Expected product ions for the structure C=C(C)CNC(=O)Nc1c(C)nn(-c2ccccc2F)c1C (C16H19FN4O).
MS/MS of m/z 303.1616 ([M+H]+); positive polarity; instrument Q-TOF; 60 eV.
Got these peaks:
INTENSE, above 30% of base peak: 95.030 [C6H4F+]; 136.056. MODERATE, 5-30%: 75.024; 95.061 [C5H7N2+]; 109.045 [C7H6F+]; 111.050; 121.040 [C6H5N2O+].
